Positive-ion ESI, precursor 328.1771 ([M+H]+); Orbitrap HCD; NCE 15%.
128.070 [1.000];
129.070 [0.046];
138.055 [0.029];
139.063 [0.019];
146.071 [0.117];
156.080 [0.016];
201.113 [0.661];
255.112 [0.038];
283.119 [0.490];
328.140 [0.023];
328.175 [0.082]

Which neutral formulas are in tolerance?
C17H21N5O2 (+0.9 ppm), C13H26FNO7 (+1.5 ppm), C12H24F3N5S (-1.9 ppm), C12H22ClN9 (+3.5 ppm), C15H26N3O3P (-4.1 ppm); 14 CHNOPSFCl formulas within 5 ppm
Give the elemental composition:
C17H21N5O2
What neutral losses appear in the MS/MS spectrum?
C2H7N (dimethylamine or ethylamine) to 283.119
Top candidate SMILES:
CCNC(=O)CCC(=O)N1CC(n2cc(-c3ccccc3)nn2)C1
